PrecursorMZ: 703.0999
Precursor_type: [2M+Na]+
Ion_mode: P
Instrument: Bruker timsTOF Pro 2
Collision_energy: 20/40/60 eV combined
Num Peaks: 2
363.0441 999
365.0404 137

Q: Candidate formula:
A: C14H16N2O4S2
Q: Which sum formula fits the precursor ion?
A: C28H32N4NaO8S4+
